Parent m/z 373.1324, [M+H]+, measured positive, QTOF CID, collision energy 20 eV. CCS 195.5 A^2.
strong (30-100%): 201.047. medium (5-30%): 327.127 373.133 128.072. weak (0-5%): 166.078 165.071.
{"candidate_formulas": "C19H13FN8 (+1.1 ppm), C20H21ClN2O3 (+2.8 ppm), C12H18FN8O3P (+7.4 ppm), C24H21O2P (-7.5 ppm); 112 CHNOPSFCl formulas within 10 ppm", "formula": "C20H21ClN2O3", "groups": "carboxylic acid, amide, tertiary amine, benzene ring, pyrrolidine, aryl chloride", "smiles": "c1(Cl)cccc(C(NC(=O)CN2CCCC2C(=O)O)c2ccccc2)c1"}
